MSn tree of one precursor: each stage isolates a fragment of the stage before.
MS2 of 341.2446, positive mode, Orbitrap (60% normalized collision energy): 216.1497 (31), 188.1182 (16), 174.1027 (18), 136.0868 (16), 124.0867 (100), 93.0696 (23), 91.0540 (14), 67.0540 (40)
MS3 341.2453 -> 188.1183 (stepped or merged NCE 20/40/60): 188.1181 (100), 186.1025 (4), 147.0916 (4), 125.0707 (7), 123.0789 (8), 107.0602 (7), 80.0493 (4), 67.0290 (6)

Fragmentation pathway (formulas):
C19H29N6+ -(C8H15N3)-> C11H14N3+
Q: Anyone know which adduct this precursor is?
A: [M+H]+
Q: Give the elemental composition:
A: C19H28N6
Q: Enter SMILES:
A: Cc1cc(C)nc(N2C3CCC2CC(n2cc(C(C)(C)C)nn2)C3)n1
